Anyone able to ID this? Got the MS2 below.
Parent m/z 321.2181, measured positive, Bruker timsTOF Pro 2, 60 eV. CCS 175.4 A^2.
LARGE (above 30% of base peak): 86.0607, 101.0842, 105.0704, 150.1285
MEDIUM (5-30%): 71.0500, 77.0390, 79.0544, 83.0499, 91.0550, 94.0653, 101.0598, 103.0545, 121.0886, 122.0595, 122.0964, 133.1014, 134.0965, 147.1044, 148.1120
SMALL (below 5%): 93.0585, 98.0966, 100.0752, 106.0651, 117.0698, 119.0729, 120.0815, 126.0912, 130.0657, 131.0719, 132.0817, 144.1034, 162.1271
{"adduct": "[M+H]+", "neutral_mass": "320.2100", "precursor_ion": "C18H29N2O3+", "fragments": "150.1285 C10H16N+, 105.0704 C8H9+, 86.0607 C4H8NO+", "diagnostic_ions": "91.0550 = benzyl/tropylium", "formula": "C18H28N2O3", "rdbe": "6", "smiles": "CCc1cccc(CC)c1NC(=O)CN(C)C1(CO)CCOC1"}
